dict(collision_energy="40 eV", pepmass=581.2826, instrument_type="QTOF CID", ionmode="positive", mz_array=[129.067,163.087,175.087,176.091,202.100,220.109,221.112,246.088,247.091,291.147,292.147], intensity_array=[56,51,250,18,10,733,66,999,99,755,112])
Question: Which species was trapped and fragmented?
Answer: [2M+H]+
Question: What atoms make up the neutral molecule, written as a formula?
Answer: C14H18N4O3
Question: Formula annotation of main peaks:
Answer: 291.147 C14H19N4O3+; 246.088 C12H12N3O3+; 220.109 C11H14N3O2+
Question: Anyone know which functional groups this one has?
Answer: amide; lactam; imide; aniline nitrogen; urea; benzene ring
Question: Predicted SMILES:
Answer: CCNC(=O)NC(=O)CNc1cccc2c1CN(C)C2=O
Question: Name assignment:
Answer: 3-ethyl-1-{2-[(2-methyl-1-oxo-2,3-dihydro-1H-isoindol-4-yl)amino]acetyl}urea
